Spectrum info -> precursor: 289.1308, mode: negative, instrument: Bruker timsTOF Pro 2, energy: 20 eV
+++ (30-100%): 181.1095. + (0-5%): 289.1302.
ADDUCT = [M-H]-
CANDIDATE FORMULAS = C14H18N4O3 (+0.6 ppm), C11H22ClF3N2O (+2.8 ppm), C9H18F4N4O2 (+5.1 ppm); 20 CHNOPSFCl formulas within 10 ppm
FORMULA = C14H18N4O3
RDBE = 8
SMILES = CCc1n[nH]c(C2CN(C(=O)Cc3ccoc3)CCO2)n1
